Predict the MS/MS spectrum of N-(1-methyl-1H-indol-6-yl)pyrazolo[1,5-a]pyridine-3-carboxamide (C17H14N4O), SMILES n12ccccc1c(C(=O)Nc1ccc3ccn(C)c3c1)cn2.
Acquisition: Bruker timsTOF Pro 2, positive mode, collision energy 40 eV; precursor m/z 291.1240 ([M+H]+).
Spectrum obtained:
>30%: 145.0400 [C8H5N2O+]
5-30%: 117.0453 [C7H5N2+] 119.0610 [C7H7N2+]
<5%: 90.0346 92.0498
Collision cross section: 170.4
